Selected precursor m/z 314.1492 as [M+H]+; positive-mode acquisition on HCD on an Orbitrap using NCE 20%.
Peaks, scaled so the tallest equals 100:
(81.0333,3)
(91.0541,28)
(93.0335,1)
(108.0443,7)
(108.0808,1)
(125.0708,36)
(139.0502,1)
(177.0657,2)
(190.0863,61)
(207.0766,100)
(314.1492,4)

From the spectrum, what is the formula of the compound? C17H19N3O3
Q: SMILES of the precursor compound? CC(=NNC(=O)CCC(=O)NCc1ccccc1)c1ccco1
